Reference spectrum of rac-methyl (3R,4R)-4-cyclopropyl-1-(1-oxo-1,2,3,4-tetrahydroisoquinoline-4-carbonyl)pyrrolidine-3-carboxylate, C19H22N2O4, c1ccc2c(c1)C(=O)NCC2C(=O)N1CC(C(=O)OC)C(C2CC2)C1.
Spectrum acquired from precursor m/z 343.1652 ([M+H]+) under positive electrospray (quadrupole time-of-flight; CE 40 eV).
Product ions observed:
M/Z:
145.029, 286.144, 146.060, 89.039, 117.034, 119.050, 314.140, 93.070, 91.055, 134.061, 162.055, 77.039, 128.050, 121.065, 131.050, 108.081
Relative:
100, 86, 58, 35, 30, 25, 23, 14, 12, 10, 9, 6, 5, 4, 3, 3
Collision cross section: 181.5
